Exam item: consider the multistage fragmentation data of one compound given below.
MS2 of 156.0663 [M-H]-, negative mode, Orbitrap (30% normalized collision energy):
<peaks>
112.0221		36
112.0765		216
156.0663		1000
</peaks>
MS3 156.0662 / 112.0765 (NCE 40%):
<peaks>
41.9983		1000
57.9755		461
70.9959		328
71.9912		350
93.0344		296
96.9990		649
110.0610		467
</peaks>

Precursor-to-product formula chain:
C7H10NO3-, minus CO2 gives C6H10NO-
Q: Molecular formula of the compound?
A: C7H11NO3
Q: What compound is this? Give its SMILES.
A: O=C1CCCCC(C(=O)O)N1
Q: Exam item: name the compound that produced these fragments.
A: 7-oxoazepane-2-carboxylic acid
